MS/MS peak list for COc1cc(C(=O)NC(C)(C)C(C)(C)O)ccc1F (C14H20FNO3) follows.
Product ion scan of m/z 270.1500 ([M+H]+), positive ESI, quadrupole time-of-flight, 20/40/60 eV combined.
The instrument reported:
mz,intensity,formula
83.086,11,C6H11+
95.030,14,C6H4F+
112.033,23,C6H5FO+
125.041,17,C7H6FO+
127.056,26,C7H8FO+
153.036,79,C8H6FO2+
170.062,93,C8H9FNO2+
252.140,100,C14H19FNO2+
